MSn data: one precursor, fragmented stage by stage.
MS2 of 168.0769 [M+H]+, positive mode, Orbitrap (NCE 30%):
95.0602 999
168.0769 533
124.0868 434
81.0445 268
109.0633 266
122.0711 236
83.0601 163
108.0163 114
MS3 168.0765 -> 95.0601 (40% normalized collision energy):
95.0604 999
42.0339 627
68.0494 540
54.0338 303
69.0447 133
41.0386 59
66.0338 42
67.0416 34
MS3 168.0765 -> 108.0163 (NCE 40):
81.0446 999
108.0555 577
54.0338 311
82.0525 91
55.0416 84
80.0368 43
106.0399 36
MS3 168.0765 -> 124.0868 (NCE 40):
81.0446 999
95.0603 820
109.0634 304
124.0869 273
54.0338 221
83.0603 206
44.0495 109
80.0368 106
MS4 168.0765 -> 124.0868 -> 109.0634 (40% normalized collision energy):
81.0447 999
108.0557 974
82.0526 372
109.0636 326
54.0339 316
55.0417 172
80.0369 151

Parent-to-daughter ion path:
C7H10N3O2+ -(CO2)-> C6H10N3+ -(CH3)-> C5H7N3+
Q: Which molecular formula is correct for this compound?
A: C7H9N3O2
Q: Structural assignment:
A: c1cncc(N(C)CC(=O)O)n1
